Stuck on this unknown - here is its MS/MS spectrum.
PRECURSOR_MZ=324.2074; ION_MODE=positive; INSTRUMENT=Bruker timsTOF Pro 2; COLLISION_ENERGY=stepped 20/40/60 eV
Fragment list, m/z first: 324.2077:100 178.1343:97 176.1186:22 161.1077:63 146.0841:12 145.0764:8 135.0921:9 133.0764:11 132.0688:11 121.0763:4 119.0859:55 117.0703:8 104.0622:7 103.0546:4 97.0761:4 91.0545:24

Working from [M+H]+: M = 324.2074 - 1.0073 = 323.2001 Da.
Taking C20H25N3O from the 16 candidates at 10 ppm (+1.1 ppm error, RDBE 10).
Explained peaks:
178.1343 C10H16N3+, loss of C10H10O
176.1186 C10H14N3+, loss of C10H12O
161.1077 C10H13N2+, loss of C10H13NO
119.0859 C9H11+, loss of C11H15N3O
91.0545 C7H7+, loss of C13H19N3O; benzyl/tropylium
Fragmentation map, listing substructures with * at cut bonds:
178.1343 *N1CCC(c2nccc(C)n2)CC1
176.1186 *N1CCC(c2nccc(C)n2)CC1
161.1077 *CCC(CC*)c1nccc(C)n1
119.0859 *Cc1ccc(CC)cc1
Result: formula C20H25N3O, SMILES C1CC(c2nccc(C)n2)CCN1C(=O)Cc1ccc(CC)cc1
